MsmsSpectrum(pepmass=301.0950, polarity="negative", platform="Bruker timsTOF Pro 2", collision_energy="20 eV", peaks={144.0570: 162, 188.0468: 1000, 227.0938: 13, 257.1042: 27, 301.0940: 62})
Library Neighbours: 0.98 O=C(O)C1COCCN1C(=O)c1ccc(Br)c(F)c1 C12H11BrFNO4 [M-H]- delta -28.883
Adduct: [M-H]-
Candidate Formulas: C7H20ClN6O3P (-0.1 ppm), C15H10N8 (-1.9 ppm), C14H14N4O4 (+2.6 ppm), C11H18ClF3N2O2 (+4.6 ppm), C11H24ClO5P (-9.0 ppm); 48 CHNOPSFCl formulas within 10 ppm
Formula: C14H14N4O4
Fragments: 144.0570 C8H6N3-
Rdbe: 10
Smiles: O=C(O)C1COCCN1C(=O)c1ccc(-n2cncn2)cc1
